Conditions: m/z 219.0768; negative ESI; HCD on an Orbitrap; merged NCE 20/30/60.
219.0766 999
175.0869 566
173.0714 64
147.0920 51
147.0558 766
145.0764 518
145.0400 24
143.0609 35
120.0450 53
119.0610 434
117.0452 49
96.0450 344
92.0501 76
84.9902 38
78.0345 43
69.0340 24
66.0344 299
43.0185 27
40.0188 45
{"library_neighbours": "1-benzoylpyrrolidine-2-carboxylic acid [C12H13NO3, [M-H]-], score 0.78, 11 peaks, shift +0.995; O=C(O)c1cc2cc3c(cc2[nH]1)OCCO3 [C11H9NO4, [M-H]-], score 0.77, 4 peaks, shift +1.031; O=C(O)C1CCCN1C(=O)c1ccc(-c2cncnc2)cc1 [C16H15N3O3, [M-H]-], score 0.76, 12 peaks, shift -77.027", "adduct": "[M-H]-", "formula": "C11H12N2O3", "fragments": "175.0869 C10H11N2O-; 173.0714 C10H9N2O-; 147.0558 C8H7N2O-; 145.0764 C9H9N2-; 120.0450 C7H6NO-; 119.0610 C7H7N2-; 96.0450 C5H6NO-; 66.0344 C4H4N-", "smiles": "C1CCC(C(=O)O)N1C(=O)c1ccncc1"}
